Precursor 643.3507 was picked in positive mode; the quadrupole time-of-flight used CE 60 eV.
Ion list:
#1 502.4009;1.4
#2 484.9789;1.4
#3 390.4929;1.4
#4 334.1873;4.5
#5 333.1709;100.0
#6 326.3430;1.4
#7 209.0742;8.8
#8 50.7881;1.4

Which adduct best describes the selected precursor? [2M+Na]+. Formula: C15H23FN4O2.
